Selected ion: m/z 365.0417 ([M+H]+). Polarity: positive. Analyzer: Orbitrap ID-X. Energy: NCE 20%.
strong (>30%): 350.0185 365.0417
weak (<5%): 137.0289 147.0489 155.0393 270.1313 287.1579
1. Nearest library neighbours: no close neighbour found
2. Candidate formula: C16H13FN2O3S2
3. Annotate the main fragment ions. 350.0185 C15H11FN2O3S2+
4. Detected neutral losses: CH3 (a methyl radical) to 350.0185
5. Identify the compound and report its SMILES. C[S+]([O-])c1cccc(NS(=O)(=O)c2ccc(F)c3ncccc23)c1
